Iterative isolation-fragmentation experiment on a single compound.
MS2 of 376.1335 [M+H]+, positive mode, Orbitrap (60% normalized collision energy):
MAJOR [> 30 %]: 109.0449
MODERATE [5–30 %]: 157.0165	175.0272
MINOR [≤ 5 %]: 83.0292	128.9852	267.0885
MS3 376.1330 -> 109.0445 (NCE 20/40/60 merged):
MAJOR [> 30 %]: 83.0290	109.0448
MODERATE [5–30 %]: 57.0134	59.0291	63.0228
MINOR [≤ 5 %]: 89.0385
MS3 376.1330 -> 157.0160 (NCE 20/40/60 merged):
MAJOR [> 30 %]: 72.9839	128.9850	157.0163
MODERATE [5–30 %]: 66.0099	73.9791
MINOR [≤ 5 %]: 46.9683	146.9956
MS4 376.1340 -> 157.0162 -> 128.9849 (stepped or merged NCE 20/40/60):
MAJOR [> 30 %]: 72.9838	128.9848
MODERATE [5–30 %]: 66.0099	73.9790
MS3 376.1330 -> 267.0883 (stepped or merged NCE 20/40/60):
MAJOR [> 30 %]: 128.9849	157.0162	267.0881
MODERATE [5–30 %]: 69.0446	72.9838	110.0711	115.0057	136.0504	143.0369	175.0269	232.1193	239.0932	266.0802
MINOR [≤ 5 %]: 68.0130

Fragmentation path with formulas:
C18H20ClFN5O+ -(C11H14ClN5O)-> C7H6F+
C18H20ClFN5O+ -(C12H14FN3)-> C6H6ClN2O+ -(C2H4)-> C4H2ClN2O+
C18H20ClFN5O+ -(C7H6F)-> C11H14ClN5O+
formula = C18H19ClFN5O
smiles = CCn1cc(Cl)c(C(=O)Nc2c(C)nn(Cc3cccc(F)c3)c2C)n1
